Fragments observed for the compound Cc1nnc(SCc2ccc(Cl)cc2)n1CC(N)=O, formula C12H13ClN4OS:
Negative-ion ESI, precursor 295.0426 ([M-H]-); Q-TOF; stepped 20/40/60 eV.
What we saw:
<pre>
82.041 : 3
113.005 : 31
127.020 : 100
137.046 : 72
139.076 : 18
201.040 : 27
220.062 : 13
220.068 : 11
252.037 : 68
</pre>
CCS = 164.6
